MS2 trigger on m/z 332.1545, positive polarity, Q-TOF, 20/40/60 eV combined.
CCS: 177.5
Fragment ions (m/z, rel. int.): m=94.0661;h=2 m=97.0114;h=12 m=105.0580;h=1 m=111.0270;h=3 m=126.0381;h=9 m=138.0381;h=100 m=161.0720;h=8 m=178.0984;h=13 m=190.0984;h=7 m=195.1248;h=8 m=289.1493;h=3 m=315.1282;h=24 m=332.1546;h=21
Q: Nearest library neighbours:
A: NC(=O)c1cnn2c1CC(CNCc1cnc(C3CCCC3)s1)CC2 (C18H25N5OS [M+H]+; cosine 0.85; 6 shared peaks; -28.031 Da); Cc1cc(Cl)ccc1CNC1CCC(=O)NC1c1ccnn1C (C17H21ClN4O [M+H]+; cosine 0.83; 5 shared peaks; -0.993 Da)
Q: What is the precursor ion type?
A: [M+H]+
Q: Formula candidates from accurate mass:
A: C11H24F2N3O4P (-0.1 ppm), C16H21N5OS (+1.6 ppm), C16H26FNOS2 (+9.8 ppm); 43 CHNOPSFCl formulas within 10 ppm
Q: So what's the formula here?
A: C16H21N5OS
Q: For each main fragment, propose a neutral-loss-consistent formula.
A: 315.1282 C16H19N4OS+; 178.0984 C9H12N3O+; 161.0720 C9H9N2O+; 138.0381 C7H8NS+; 126.0381 C6H8NS+
Q: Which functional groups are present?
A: amide, secondary amine, pyrazole, thiazole
Q: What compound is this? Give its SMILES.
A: NC(=O)c1cnn2c1CC(CNCc1nc3c(s1)CCC3)CC2
